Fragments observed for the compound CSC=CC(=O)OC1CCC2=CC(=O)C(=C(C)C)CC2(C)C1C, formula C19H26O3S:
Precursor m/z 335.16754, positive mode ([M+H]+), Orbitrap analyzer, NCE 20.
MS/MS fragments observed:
• 217.15892|1.000
• 147.08037|0.224
• 161.09605|0.152
• 175.11200|0.069
• 95.08525|0.064
• 101.00526|0.043
• 231.13779|0.027
